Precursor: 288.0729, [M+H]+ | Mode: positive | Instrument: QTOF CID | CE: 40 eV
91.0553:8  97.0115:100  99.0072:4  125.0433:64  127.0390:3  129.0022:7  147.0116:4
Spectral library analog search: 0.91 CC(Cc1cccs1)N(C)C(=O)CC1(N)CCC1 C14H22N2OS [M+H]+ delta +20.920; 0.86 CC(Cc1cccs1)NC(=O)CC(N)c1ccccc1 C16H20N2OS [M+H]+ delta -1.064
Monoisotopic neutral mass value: 287.0650
Formulas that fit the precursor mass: C12H9N5O4 (+0.6 ppm), C12H17NO3S2 (+2.2 ppm), C10H14N3O5P (-5.2 ppm), C7H18ClN5OS2 (+5.2 ppm); 36 CHNOPSFCl formulas within 10 ppm
Molecular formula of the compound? C12H17NO3S2
Give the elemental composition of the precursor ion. C12H18NO3S2+
What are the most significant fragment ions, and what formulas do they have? 147.0116 C5H7O3S+, 125.0433 C7H9S+, 97.0115 C5H5S+
Name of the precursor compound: 1,1-dioxo-N-[1-(thiophen-2-yl)propan-2-yl]-1lambda6-thiolane-3-carboxamide
Give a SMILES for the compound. CC(Cc1cccs1)NC(=O)C1CCS(=O)(=O)C1
